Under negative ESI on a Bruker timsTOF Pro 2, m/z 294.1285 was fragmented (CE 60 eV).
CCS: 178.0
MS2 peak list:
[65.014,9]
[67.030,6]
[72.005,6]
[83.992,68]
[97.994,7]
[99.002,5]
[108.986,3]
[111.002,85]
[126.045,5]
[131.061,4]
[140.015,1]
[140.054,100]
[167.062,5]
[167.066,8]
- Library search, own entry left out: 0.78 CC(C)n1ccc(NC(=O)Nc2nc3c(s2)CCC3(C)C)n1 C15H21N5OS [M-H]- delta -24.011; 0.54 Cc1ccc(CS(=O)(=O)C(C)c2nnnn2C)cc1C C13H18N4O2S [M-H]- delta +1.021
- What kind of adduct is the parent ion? [M-H]-
- Candidate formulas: C14H21N3O2S (+1.1 ppm), C12H23FNO4P (+3.1 ppm), C12H20F3N3S (+9.4 ppm); 23 CHNOPSFCl formulas within 10 ppm
- Elemental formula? C14H21N3O2S
- Rings/DBs: 6
- Write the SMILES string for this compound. CC1OCCC1NC(=O)Nc1nc2c(s1)CCC2(C)C
